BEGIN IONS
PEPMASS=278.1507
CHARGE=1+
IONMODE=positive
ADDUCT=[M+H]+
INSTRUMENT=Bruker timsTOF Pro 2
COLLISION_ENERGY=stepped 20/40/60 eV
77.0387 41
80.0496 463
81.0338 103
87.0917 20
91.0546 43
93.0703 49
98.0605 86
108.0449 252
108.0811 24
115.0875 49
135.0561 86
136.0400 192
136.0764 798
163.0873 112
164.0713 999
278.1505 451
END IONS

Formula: C14H19N3O3
Precursor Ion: C14H20N3O3+
Groups: amide, lactam, pyridine
Smiles: CCOc1cccc(CC(=O)NC2(C)CCNC2=O)n1
